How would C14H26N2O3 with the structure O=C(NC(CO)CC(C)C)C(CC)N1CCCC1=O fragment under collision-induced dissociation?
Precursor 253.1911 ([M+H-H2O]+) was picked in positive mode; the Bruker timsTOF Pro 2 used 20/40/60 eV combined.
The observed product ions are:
126.092 (1000) C7H12NO+; 253.191 (277) C14H25N2O2+; 69.034 (65) C4H5O+; 98.097 (60) C6H12N+
